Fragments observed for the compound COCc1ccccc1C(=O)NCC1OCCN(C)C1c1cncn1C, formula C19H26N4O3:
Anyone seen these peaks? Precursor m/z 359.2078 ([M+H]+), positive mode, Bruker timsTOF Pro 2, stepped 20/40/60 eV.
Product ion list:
83.061 (45), 91.055 (117), 95.061 (44), 96.045 (42), 96.069 (44), 109.077 (73), 112.077 (807), 119.050 (125), 125.072 (419), 134.061 (44), 137.072 (79), 146.061 (54), 149.061 (461), 182.130 (271), 194.130 (128), 263.140 (60), 270.125 (43), 302.151 (264), 327.183 (26), 359.209 (999)
Collision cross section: 183.3
